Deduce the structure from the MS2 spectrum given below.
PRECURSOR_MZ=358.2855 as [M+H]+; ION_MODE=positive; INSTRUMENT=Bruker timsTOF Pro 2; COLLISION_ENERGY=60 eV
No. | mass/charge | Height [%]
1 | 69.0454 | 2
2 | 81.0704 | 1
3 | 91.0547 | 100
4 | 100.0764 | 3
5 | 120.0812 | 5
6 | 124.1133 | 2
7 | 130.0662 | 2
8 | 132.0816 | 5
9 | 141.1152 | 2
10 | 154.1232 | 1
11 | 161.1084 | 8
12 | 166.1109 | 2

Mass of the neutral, [M+H]+ basis: 358.2855 - 1.0073 = 357.2782 Da
Even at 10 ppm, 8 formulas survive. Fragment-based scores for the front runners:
C22H35N3O +0.6 ppm, 96%
C19H36FN3O2 -2.6 ppm, 6%
C15H32FN9 +4.9 ppm, 81%
C19H39N3OS -8.8 ppm, 6%
m/z 100.0764: C5H10NO+ (C22H35N3O); unassigned (C15H32FN9).
Formula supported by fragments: C22H35N3O, +0.6 ppm, RDBE 7.
Given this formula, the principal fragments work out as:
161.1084 C10H13N2+, loss of C12H23NO
132.0816 C9H10N+, loss of C13H26N2O
120.0812 C8H10N+, loss of C14H26N2O
100.0764 C5H10NO+, loss of C17H26N2
91.0547 C7H7+, loss of C15H29N3O; benzyl/tropylium
Annotation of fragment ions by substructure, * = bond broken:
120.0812 *CN(*)Cc1ccccc1
91.0547 *Cc1ccccc1
Compound: CN(C)C(=O)C1(CNC2CN(Cc3ccccc3)C(C)(C)C2)CCCC1; Formula: C22H35N3O
